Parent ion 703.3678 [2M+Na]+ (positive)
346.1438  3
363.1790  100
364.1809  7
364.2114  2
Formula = C19H24N4O2
Instrument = Bruker timsTOF Pro 2
Collision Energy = stepped 20/40/60 eV
Ccs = 262.2
